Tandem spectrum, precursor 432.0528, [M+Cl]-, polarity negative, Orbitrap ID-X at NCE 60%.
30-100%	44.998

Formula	C17H19NO8S
Fragments	44.998 CHO2-
Class	Carboxylic acids and derivatives / Amino acids, peptides, and analogues
Groups	ester, lactam, alcohol, thioether
Smiles	Cc1oc(=O)oc1COC(=O)C1=C(C2CCCO2)SC2C(C(C)O)C(=O)N12
